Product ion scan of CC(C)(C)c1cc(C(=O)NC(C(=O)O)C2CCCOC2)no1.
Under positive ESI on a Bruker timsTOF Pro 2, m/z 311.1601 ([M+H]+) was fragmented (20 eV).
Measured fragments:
m/z 97.065 (7) (C6H9O+), 115.075 (12) (C6H11O2+), 169.097 (5) (C8H13N2O2+), 247.145 (2) (C14H19N2O2+), 265.155 (100) (C14H21N2O3+), 311.161 (37) (C15H23N2O5+)
Collision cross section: 175.2
